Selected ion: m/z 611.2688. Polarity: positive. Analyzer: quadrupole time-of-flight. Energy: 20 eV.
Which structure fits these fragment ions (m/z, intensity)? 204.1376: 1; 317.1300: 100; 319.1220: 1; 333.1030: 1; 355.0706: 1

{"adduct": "[2M+Na]+", "formula": "C15H22N2O2S", "precursor_ion": "C30H44N4NaO4S2+", "name": "3-hydroxy-N-({3-[(methylsulfanyl)methyl]phenyl}methyl)piperidine-1-carboxamide", "smiles": "CSCc1cccc(CNC(=O)N2CCCC(O)C2)c1"}
